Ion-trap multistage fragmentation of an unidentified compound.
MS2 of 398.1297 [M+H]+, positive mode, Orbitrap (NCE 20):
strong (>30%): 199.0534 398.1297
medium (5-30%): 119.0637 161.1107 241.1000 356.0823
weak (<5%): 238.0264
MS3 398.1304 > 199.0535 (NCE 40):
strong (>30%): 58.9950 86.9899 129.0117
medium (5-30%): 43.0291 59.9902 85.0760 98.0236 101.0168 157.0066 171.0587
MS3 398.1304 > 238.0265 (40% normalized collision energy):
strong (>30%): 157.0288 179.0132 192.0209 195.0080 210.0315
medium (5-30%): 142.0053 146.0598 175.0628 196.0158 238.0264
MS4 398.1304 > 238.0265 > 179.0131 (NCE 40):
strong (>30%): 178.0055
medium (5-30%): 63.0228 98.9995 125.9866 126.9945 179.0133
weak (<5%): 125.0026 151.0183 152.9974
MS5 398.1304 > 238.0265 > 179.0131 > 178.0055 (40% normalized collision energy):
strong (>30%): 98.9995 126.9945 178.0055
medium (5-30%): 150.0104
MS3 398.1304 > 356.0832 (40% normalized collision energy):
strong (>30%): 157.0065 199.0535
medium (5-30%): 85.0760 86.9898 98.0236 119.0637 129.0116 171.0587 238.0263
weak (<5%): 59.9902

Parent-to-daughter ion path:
C18H25ClN3O3S+ -(C10H14ClNO)-> C8H11N2O2S+
C18H25ClN3O3S+ -(C7H16N2S)-> C11H9ClNO3+ -(C2H3O2)-> C9H6ClNO+ -(H)-> C9H5ClNO+
C18H25ClN3O3S+ -(C3H6)-> C15H19ClN3O3S+
1. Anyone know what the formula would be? C18H24ClN3O3S
2. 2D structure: S1C(=NC(C)C)N(C(C)C)C(=O)C1CC(=O)Nc1cc(Cl)ccc1OC
